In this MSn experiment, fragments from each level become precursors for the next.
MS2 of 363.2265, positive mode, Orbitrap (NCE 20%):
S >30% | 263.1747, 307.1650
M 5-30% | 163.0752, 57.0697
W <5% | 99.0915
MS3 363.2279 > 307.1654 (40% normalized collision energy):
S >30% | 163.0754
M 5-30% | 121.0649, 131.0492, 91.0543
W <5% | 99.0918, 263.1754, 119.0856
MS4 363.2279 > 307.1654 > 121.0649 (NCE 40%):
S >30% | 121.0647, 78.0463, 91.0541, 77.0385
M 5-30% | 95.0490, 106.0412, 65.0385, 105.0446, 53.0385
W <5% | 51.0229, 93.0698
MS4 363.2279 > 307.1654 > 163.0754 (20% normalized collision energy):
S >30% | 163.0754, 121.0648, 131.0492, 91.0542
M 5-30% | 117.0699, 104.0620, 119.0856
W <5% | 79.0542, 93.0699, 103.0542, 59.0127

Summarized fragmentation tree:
C20H31N2O4+ -(C4H8)-> C16H23N2O4+ -(C8H14N2O3)-> C8H9O+
C20H31N2O4+ -(C4H8)-> C16H23N2O4+ -(C6H12N2O2)-> C10H11O2+
{"adduct": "[M+H]+", "formula": "C20H30N2O4", "smiles": "COC(=O)Cc1ccc(CN2CCN(C(=O)OC(C)(C)C)C(C)C2)cc1"}
